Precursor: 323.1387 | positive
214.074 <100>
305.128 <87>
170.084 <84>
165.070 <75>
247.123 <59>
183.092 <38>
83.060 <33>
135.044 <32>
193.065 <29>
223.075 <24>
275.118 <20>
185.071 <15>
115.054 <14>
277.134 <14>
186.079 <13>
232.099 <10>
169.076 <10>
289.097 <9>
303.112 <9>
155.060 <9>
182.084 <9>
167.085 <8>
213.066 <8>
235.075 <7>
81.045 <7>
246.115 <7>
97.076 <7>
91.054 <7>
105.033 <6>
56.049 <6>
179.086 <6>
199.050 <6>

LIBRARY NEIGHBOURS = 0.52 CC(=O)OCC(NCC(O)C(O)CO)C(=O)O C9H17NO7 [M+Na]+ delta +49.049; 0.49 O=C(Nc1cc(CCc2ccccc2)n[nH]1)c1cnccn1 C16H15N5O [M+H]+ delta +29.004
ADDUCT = [M+H]+
NEUTRAL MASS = 322.1317
FORMULA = C19H18N2O3
SMILES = Cn1ccnc1CC(O)(c1ccccc1)c1ccc2c(c1)OCO2
INSTRUMENT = Orbitrap ID-X
COLLISION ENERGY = 60% (normalized)
